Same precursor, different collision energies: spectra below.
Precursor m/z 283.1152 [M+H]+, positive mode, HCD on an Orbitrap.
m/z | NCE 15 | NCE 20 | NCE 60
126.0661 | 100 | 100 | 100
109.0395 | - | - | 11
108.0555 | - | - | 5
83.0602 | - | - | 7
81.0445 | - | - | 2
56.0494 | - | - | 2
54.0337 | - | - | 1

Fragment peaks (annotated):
126.0661 C5H8N3O+; 109.0395 C5H5N2O+
Give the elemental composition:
C10H14N6O4
Candidate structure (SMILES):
Cc1cn(C2OC(CO)C(N=[N+]=[N-])C2O)c(=O)nc1N
